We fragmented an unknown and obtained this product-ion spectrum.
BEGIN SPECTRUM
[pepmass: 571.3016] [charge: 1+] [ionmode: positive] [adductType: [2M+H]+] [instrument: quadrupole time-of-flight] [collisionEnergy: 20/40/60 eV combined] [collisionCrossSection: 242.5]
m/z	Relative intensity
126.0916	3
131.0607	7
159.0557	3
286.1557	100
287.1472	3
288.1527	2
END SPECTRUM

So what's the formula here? C16H19N3O2. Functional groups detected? amide; pyridine; morpholine. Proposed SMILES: C1CCC2OCCN(C(=O)Cc3c[nH]c4ncccc34)C12.
